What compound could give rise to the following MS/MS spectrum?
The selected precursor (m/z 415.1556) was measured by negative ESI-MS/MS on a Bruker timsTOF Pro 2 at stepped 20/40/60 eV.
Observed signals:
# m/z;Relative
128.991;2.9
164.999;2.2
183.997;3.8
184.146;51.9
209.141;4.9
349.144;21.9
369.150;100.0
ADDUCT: [M+HCOO]-
NEUTRAL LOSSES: CH2O2 (formic acid from the adduct) to 369.150
FORMULA: C17H24ClFN4O2
SMILES: CC(C)NC(=O)CN1CCN(C(=O)NCc2ccc(Cl)cc2F)CC1
